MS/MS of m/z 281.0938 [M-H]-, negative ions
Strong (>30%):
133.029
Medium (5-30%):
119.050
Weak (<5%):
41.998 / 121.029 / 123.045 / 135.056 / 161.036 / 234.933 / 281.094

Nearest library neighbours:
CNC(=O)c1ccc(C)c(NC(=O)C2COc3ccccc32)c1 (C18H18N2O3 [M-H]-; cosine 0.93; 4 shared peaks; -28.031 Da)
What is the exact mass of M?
282.1004
Formula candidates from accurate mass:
C9H14N8OS (-0.2 ppm), C16H14N2O3 (+2.2 ppm), C8H15F5N2O3 (+2.8 ppm), C14H16F2N2S (+3.0 ppm); 15 CHNOPSFCl formulas within 5 ppm
Give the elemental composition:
C16H14N2O3
What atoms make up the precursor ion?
C16H13N2O3-
Fragment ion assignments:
133.029 C8H5O2-, 119.050 C8H7O-, 41.998 CNO-
Structure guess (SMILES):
NC(=O)c1cccc(NC(=O)C2COc3ccccc32)c1
Compound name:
N-(3-carbamoylphenyl)-2,3-dihydro-1-benzofuran-3-carboxamide
Instrument:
Orbitrap ID-X
Energy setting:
stepped or merged NCE 20/30/60
